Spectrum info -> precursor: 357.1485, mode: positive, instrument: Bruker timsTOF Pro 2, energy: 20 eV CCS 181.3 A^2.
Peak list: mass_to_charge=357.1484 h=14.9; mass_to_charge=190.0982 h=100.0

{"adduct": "[M+H]+", "formula": "C19H21ClN4O", "groups": "urea, benzene ring, pyridine, pyrrolidine, aryl chloride", "name": "5-chloro-N-[1-(pyridin-2-yl)pyrrolidin-3-yl]-1,2,3,4-tetrahydroisoquinoline-2-carboxamide", "smiles": "O=C(NC1CCN(c2ccccn2)C1)N1CCc2c(Cl)cccc2C1"}
